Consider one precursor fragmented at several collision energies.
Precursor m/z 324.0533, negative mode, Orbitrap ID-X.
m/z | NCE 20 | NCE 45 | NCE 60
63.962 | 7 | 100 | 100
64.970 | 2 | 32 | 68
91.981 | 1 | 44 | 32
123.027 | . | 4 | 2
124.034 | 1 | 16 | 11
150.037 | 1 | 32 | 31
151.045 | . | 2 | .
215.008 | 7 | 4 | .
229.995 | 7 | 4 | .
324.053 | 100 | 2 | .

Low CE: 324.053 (C15H15FNO2S2-) most intense. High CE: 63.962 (O2S-) most intense.
{"adduct": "[M-H]-", "formula": "C15H16FNO2S2", "smiles": "O=S(=O)(Cc1ccc(F)cc1)NCC1(c2cccs2)CC1"}
